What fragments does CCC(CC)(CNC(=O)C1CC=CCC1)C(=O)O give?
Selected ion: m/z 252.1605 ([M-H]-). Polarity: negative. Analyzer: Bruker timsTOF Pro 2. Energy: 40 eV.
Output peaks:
115.0771 85
124.0765 100
144.1034 7
252.1653 7
Collision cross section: 165.3
